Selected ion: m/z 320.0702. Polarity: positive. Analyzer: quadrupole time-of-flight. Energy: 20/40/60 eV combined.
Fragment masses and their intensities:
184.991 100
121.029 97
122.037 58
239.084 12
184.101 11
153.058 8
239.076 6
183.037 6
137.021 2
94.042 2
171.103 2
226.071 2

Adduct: [M+NH4]+
Neutral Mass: 302.0361
Precursor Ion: C14H14N3O4S+
Fragments: 184.991 C7H5O4S+, 121.029 C7H5O2+
Formula: C14H10N2O4S
Rdbe: 11
Groups: aniline nitrogen; nitrile; sulfonamide; benzene ring
Smiles: N#Cc1ccccc1NS(=O)(=O)c1ccc2c(c1)OCO2
